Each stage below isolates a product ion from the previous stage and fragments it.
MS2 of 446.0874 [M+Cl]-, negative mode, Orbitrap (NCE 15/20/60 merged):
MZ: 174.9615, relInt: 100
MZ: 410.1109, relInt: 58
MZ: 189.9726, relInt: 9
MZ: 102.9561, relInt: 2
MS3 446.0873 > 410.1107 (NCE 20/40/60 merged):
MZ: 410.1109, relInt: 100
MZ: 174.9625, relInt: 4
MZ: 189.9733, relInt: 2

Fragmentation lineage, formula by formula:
C19H23Cl2FN3O2S- -(ClH)-> C19H22ClFN3O2S-
- Composition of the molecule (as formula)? C19H23ClFN3O2S
- Can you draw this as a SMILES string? CN1CCN(C(CNS(=O)(=O)c2ccc(Cl)cc2)c2ccc(F)cc2)CC1
